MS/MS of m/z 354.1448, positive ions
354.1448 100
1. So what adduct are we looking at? [M+H]+
2. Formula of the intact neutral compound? C19H19N3O4
3. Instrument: Orbitrap ID-X
4. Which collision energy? 20% (normalized)
